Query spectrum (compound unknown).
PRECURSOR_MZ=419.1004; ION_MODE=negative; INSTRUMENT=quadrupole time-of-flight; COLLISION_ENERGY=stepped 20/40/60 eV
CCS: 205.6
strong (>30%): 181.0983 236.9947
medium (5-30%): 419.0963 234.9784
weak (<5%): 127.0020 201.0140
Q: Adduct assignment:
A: [M-H]-
Q: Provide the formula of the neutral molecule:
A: C21H22ClFN2O2S
Q: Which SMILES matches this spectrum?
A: CC(=O)NC1CCC(NC(=O)c2c(F)cccc2Sc2ccc(Cl)cc2)CC1
